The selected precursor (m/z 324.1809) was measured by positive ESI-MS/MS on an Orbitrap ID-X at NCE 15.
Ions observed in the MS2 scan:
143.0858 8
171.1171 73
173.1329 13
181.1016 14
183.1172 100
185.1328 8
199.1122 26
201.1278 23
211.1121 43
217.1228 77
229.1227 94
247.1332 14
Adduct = [M+NH4]+
Neutral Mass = 306.1467
Fragments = 229.1227 C15H17O2+, 217.1228 C14H17O2+, 211.1121 C15H15O+, 183.1172 C14H15+, 171.1171 C13H15+
Formula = C17H22O5
Class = Lipids and lipid-like molecules > Prenol lipids > Terpene lactones
Groups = ester; lactone; alcohol
Smiles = C=C1C(=O)OC2C=C(COC(C)=O)CCC=C(CO)CCC12
Name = Perymeniolide
Reported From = Perymenium mendezii, Dicoma tomentosa, Dicoma schinzii and others
